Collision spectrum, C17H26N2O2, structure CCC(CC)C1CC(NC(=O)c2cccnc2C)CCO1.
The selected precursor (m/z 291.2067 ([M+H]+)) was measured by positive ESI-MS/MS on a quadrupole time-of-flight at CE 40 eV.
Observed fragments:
strong (>30%): 92.050 120.045
medium (5-30%): 122.061 137.072 291.207
weak (<5%): 94.066 163.087 175.088
